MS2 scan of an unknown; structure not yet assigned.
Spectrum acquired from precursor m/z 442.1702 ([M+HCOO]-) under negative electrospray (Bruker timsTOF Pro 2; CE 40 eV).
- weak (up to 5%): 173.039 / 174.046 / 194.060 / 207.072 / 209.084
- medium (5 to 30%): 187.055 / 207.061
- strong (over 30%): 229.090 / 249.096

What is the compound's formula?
C21H21F2N5O
Compound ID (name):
3-[(2,3-difluorophenyl)methyl]-N-(2-phenylethyl)-5H,6H,7H,8H-[1,2,4]triazolo[4,3-a]pyrazine-7-carboxamide
Output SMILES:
O=C(NCCc1ccccc1)N1CCn2c(Cc3cccc(F)c3F)nnc2C1
